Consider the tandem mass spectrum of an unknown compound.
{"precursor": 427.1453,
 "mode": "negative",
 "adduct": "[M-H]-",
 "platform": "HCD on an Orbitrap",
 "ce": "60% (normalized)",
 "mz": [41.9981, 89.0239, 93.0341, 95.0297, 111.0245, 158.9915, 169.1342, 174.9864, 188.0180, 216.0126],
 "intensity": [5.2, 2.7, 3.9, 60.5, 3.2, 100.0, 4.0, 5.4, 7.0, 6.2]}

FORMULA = C18H25FN4O5S
SMILES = NC(=O)N1CCCC(CNC(=O)C2CC(O)CN2S(=O)(=O)c2ccc(F)cc2)C1
